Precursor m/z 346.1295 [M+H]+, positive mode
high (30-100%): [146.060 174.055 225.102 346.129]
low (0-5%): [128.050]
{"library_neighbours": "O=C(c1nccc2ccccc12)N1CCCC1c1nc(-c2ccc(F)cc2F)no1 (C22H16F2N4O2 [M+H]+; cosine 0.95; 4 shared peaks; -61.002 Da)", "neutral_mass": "345.1226", "candidate_formulas": "C12H25Cl2N3O4 (0.0 ppm), C15H20FNO7 (-0.5 ppm), C19H15N5O2 (-1.0 ppm), C10H23N3O8S (+4.7 ppm); 33 CHNOPSFCl formulas within 5 ppm", "formula": "C19H15N5O2", "fragments": "225.102 C14H13N2O+", "smiles": "N#Cc1nccnc1OC1CCN(C(=O)c2nccc3ccccc23)C1", "instrument": "Orbitrap ID-X", "collision_energy": "NCE 30"}
